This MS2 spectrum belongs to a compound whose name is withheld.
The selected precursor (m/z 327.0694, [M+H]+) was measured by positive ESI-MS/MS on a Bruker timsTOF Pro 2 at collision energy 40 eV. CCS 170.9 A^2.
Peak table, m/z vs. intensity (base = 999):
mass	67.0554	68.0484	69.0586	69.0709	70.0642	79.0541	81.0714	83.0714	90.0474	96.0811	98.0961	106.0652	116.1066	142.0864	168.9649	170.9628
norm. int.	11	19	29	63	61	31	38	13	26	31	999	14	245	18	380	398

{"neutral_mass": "326.0630", "precursor_ion": "C14H20BrN2O2+", "fragments": "168.9649 C7H6Br+; 116.1066 C6H14NO+; 98.0961 C6H12N+; 96.0811 C6H10N+; 81.0714 C6H9+; 79.0541 C6H7+; 70.0642 C4H8N+; 69.0709 C5H9+", "diagnostic_ions": "70.0642 = pyrrolinium (proline/pyrrolidine immonium)", "formula": "C14H19BrN2O2", "rdbe": "6", "groups": "alcohol, urea, benzene ring, pyrrolidine, aryl bromide", "smiles": "CC(O)C1CCN(C(=O)NCc2ccc(Br)cc2)C1", "name": "N-[(4-bromophenyl)methyl]-3-(1-hydroxyethyl)pyrrolidine-1-carboxamide"}
